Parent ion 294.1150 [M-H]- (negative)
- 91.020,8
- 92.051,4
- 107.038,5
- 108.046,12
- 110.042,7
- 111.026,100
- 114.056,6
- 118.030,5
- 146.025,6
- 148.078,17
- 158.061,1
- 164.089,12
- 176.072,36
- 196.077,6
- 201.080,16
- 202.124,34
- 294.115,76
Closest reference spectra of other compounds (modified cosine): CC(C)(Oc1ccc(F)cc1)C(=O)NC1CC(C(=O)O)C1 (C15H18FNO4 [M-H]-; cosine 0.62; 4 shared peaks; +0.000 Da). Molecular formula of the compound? C15H18FNO4. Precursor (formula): C15H17FNO4-. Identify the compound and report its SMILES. CCC(Oc1ccccc1F)C(=O)N1CCC(C(=O)O)C1. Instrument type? Bruker timsTOF Pro 2. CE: 20/40/60 eV combined. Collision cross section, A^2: 169.6.
